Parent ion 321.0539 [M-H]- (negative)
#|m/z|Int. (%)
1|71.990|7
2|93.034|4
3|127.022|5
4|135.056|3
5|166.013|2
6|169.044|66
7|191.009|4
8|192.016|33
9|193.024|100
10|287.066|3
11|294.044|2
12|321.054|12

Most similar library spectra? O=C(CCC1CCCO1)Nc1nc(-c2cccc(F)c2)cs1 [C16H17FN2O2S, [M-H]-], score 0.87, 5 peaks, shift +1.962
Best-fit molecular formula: C15H15FN2OS2
Which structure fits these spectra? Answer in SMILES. O=C(Nc1nc(-c2ccc(F)cc2)cs1)C1CCSCC1
Instrument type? Bruker timsTOF Pro 2
CE: 40 eV
Collision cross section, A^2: 177.8
